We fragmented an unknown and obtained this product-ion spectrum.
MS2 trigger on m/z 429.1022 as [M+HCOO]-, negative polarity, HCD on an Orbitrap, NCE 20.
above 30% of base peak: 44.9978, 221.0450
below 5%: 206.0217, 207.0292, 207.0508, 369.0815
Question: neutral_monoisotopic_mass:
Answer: 384.1056
Question: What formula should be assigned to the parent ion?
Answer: C18H21O12-
Question: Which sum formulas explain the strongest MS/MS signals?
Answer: 221.0450 C11H9O5-, 206.0217 C10H6O5-, 44.9978 CHO2-
Question: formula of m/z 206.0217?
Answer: C10H6O5-
Question: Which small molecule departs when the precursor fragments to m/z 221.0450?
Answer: C7H12O7
Question: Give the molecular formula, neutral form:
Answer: C17H20O10
Question: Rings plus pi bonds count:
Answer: 8
Question: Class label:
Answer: Phenylpropanoids and polyketides > Coumarins and derivatives > Coumarin glycosides
Question: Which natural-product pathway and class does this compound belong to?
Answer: Shikimates and Phenylpropanoids; Coumarins; Simple coumarins
Question: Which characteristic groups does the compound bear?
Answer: alcohol, methoxy, glycoside, benzene ring
Question: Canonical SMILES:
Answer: COc1cc2ccc(=O)oc2c(OC2OC(CO)C(O)C(O)C2O)c1OC
Question: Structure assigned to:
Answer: 6,7-dimethoxy-8-[(2S,3R,4S,5S,6R)-3,4,5-trihydroxy-6-(hydroxymethyl)oxan-2-yl]oxychromen-2-one
